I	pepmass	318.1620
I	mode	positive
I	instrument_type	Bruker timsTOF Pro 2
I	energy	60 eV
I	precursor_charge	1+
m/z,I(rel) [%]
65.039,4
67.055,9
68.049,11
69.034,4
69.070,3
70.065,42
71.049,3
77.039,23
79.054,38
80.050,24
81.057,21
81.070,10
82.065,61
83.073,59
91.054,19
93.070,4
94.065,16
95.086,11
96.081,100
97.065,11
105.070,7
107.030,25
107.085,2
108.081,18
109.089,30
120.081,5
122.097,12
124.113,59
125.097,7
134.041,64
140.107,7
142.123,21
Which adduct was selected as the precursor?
[M+H]+
Composition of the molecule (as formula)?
C17H20FN3O2
Proposed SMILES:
N#Cc1ccc(F)c(CNC(=O)N2CCCC2C2CCCO2)c1
